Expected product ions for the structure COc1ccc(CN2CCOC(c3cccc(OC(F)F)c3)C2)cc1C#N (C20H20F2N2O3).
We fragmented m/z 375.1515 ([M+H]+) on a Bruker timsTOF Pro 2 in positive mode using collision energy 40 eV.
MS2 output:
91.0547 135
119.0494 63
146.0605 999
CCS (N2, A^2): 196.2
